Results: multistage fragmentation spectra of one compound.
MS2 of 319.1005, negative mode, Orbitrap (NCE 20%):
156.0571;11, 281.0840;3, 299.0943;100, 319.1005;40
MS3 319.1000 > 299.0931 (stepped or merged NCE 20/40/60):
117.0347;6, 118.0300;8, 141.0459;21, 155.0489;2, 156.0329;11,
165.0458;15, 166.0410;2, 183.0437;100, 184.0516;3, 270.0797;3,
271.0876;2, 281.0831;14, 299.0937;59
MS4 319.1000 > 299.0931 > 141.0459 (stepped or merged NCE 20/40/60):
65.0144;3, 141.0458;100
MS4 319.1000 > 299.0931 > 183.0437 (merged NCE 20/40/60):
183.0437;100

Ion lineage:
C18H12FN4O- -(FH)-> C18H11N4O- -(C9H6N2O)-> C9H5N2-
C18H12FN4O- -(FH)-> C18H11N4O- -(C8H6N)-> C10H5N3O-
1. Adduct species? [M-H]-
2. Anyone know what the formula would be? C18H13FN4O
3. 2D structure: Cc1c(C#N)cccc1C(=O)Nc1cn[nH]c1-c1ccccc1F
